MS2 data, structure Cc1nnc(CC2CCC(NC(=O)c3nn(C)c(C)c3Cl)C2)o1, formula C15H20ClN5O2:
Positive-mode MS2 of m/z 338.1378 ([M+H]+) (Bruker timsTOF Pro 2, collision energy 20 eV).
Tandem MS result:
above 30% of base peak: [338.138 [C15H21ClN5O2+], 165.102 [C9H13N2O+]]
5-30%: [157.017 [C6H6ClN2O+], 174.043 [C6H9ClN3O+], 213.054]
below 5%: [320.128 [C15H19ClN5O+]]
Collision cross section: 175.1
